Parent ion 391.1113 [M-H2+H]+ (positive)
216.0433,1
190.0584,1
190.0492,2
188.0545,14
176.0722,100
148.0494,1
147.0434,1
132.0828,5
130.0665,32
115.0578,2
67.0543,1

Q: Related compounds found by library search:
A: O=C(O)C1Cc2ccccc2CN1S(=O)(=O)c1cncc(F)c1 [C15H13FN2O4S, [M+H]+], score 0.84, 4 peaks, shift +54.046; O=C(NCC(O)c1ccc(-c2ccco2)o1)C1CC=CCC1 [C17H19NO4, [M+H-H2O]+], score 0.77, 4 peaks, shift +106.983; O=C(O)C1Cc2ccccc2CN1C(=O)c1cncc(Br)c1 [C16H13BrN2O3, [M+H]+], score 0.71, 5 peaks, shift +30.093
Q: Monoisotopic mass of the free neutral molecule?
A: 392.1195
Q: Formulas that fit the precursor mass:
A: C22H20N2O3S (+0.5 ppm), C24H21ClO3 (+4.5 ppm), C15H27Cl2FO6 (+7.1 ppm), C19H24N2O3S2 (-8.1 ppm), C12H23F2N2O8P (+9.3 ppm); 162 CHNOPSFCl formulas within 10 ppm
Q: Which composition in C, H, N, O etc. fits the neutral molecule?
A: C22H20N2O3S
Q: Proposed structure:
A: c12ccccc1C(C(=O)O)CN(C(=O)Cc1csc(Cc3ccccc3)n1)C2
Q: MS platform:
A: Bruker timsTOF Pro 2
Q: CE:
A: 40 eV
Q: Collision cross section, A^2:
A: 183.8
